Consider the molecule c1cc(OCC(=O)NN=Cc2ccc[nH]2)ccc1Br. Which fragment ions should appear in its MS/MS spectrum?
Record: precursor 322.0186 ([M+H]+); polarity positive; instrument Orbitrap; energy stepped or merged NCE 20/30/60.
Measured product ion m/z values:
122.0712[100] C6H8N3+
322.0188[95] C13H13BrN3O2+
93.0448[60] C5H5N2+
151.0738[42] C7H9N3O+
120.0445[39] C7H6NO+
92.0370[33] C5H4N2+
93.0574[25]
94.0528[22] C5H6N2+
150.0660[16] C7H8N3O+
80.0496[16]
109.0637[15]
68.0495[13] C4H6N+
92.0498[10]
67.0417[9] C4H5N+
105.0449[9]
184.9600[9] C7H6BrO+
110.0711[8] C5H8N3+
107.0604[7]
95.0604[7] C5H7N2+
171.9886[6]
